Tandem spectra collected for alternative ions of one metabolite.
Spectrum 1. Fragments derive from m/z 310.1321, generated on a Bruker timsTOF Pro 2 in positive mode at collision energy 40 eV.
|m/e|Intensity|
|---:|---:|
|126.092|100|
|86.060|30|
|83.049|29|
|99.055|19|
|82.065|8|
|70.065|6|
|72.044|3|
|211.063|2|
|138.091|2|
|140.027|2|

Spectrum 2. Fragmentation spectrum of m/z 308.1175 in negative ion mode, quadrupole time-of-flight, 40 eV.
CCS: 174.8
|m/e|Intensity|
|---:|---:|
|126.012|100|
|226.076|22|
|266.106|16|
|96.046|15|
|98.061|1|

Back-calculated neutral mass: 309.1248 from 310.1321 as [M+H]+; 309.1248 from 308.1175 as [M-H]-.
{"formula": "C15H20ClN3O2", "fragments": "from the [M-H]- precursor, 266.106 C13H17ClN3O-, 226.076 C10H13ClN3O-, 126.012 C6H5ClN-, 96.046 C5H6NO-", "smiles": "CC1(C)CC(=O)NCCN1CC(=O)Nc1cccc(Cl)c1"}
